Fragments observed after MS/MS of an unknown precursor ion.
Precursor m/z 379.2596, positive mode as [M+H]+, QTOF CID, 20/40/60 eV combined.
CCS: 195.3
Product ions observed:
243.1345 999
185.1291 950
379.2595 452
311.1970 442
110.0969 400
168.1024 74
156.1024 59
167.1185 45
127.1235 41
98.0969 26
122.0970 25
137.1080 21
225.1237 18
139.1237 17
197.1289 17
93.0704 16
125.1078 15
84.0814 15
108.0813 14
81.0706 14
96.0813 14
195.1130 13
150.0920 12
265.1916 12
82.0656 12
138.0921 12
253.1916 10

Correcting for [M+H]+, the parent compound comes out at 379.2596 - 1.0073 = 378.2523 Da.
28 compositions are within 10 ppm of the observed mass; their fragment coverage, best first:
C21H34N2O4 +1.2 ppm, 100%
C15H35N6O3P +4.0 ppm, 100%
C16H35ClN6O2 +3.5 ppm, 93%
C14H31FN8O3 +5.3 ppm, 69%
Result: C21H34N2O4 (+1.2 ppm, RDBE 6). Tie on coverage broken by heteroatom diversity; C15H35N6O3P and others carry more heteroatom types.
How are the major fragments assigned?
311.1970 C16H27N2O4+, loss of C5H8
243.1345 C11H19N2O4+, loss of C10H16
185.1291 C9H17N2O2+, loss of C12H18O2
168.1024 C9H14NO2+, loss of C12H21NO2
167.1185 C9H15N2O+, loss of C12H20O3
156.1024 C8H14NO2+, loss of C13H21NO2
110.0969 C7H12N+, loss of C14H23NO4
These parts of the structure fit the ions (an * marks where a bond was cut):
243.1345 *OCC(=O)N1CC2CCCN(C(=O)CO*)C2C1
Verdict: O=C(COC1CCCC1)N1CC2CCCN(C(=O)COC3CCCC3)C2C1 (formula C21H34N2O4).
